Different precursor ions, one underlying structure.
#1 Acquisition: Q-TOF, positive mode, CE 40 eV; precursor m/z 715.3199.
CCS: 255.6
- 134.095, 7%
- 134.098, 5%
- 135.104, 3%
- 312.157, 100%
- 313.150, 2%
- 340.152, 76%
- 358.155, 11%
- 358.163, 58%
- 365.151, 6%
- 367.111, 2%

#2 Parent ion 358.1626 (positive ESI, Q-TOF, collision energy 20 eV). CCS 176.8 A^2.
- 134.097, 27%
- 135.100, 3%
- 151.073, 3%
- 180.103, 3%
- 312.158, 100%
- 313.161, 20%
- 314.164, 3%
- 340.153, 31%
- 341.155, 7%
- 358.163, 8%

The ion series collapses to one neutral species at 357.1563 from 715.3199 as [2M+H]+, 357.1553 from 358.1626 as [M+H]+.
Question: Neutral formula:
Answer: C18H22F3NO3
Question: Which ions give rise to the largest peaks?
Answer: from the [2M+H]+ precursor, 358.163 C18H23F3NO3+, 340.152 C18H21F3NO2+, 312.157 C17H21F3NO+, 134.095 C9H12N+
Question: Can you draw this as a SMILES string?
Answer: CC(CNC(=O)C1CCCC(C(F)(F)F)C1)(C(=O)O)c1ccccc1
